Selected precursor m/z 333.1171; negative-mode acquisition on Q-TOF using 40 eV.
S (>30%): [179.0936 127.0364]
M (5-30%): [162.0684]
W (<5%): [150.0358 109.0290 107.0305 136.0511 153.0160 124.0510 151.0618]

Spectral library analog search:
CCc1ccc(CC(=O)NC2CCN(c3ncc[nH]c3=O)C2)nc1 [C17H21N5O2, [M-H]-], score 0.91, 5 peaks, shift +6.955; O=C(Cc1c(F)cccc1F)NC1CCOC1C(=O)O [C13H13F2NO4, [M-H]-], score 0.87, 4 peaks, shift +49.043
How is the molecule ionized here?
[M-H]-
What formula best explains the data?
C16H16F2N4O2
Fragment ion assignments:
179.0936 C8H11N4O-; 150.0358 C8H5FNO-; 127.0364 C7H5F2-
Unsaturation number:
10
Detected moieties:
amide; benzene ring; pyrrolidine; aryl fluoride
Resolved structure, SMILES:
O=C(Cc1cccc(F)c1F)NC1CCN(c2ncc[nH]c2=O)C1
